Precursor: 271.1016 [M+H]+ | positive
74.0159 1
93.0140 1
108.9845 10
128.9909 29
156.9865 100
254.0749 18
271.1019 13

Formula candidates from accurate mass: C10H17ClF2N2O2 (-1.3 ppm), C14H14N4S (+1.5 ppm), C11H15FN4OS (-2.7 ppm), C13H16ClFN2O (+3.0 ppm); 27 CHNOPSFCl formulas within 10 ppm. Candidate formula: C13H16ClFN2O. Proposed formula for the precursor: C13H17ClFN2O+. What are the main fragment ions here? 254.0749 C13H14ClFNO+, 156.9865 C7H3ClFO+, 128.9909 C6H3ClF+, 108.9845 C6H2Cl+. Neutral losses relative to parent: H3N (ammonia) to 254.0749. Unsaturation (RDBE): 6. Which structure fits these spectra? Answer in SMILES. Fc1cc(Cl)ccc1C(=O)N1CCC(CN)CC1. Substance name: 1-[1-(4-chloro-2-fluorobenzoyl)piperidin-4-yl]methanamine. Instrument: Bruker timsTOF Pro 2. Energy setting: stepped 20/40/60 eV. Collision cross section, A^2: 159.8.
